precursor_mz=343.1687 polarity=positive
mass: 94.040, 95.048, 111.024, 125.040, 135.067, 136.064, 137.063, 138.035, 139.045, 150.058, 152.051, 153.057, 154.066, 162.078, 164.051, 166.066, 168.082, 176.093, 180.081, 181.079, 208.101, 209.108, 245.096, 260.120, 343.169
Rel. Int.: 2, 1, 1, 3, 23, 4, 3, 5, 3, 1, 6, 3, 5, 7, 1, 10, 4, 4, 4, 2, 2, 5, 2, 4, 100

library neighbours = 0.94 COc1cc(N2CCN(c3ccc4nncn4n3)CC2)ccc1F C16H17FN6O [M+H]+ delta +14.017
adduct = [M+H]+
formula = C17H19FN6O
precursor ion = C17H20FN6O+
rdbe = 11
smiles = COc1cc(N2CCN(c3ccc4nnc(C)n4n3)CC2)ccc1F
name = 1-(4-fluoro-3-methoxyphenyl)-4-{3-methyl-[1,2,4]triazolo[4,3-b]pyridazin-6-yl}piperazine
instrument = Bruker timsTOF Pro 2
collision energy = 20/40/60 eV combined
ccs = 187.3
